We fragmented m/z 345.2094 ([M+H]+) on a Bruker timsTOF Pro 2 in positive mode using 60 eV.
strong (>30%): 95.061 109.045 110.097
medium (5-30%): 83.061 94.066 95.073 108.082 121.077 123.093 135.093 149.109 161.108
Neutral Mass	344.2012
Precursor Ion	C19H26FN4O+
Fragments	110.097 C7H12N+; 109.045 C7H6F+; 95.061 C5H7N2+; 83.061 C4H7N2+
Diagnostic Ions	109.045 = fluorobenzyl
Formula	C19H25FN4O
Rdbe	9
Groups	amide; tertiary amine; benzene ring; piperidine; imidazole; aryl fluoride
Smiles	CN1CCCC(CNC(=O)Cc2ccccc2F)C1c1cncn1C
